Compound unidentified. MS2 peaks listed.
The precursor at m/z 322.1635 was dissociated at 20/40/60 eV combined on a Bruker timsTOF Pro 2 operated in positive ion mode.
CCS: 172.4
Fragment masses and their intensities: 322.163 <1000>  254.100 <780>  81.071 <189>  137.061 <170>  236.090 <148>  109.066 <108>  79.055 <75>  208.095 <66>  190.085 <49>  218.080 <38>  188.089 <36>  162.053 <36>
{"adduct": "[M+H]+", "formula": "C15H22F3NO3", "smiles": "O=C(O)C1CCC(C(=O)N(CC2CCC2)CC(F)(F)F)CC1"}
